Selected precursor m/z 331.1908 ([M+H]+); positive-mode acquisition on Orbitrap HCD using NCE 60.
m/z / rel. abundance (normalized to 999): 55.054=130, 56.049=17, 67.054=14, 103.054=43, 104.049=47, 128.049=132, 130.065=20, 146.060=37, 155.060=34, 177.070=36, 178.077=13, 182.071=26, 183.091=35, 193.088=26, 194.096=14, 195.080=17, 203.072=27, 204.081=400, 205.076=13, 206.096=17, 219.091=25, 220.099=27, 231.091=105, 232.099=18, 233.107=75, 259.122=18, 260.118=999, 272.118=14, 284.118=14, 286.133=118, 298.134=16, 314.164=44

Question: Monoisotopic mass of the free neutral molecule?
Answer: 330.1844
Question: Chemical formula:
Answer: C21H22N4
Question: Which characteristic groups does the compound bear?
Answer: primary amine; aniline nitrogen; benzene ring; piperidine
Question: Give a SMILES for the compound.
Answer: NC1CCN(c2cnc(-c3ccccc3)c(-c3ccccc3)n2)CC1
Question: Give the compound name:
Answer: 1-(5,6-DIPHENYLPYRAZIN-2-YL)PIPERIDIN-4-AMINE
